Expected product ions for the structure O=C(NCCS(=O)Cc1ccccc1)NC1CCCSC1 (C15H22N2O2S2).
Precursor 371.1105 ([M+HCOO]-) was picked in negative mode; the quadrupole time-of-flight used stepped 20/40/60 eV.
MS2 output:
|Peak m/z|Relative intensity|
|---:|---:|
|116.053|0.32|
|121.011|0.16|
|159.060|1.00|
|165.038|0.24|
|233.042|0.36|
|280.057|0.29|
|325.104|0.83|
|371.109|0.25|
CCS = 190.0
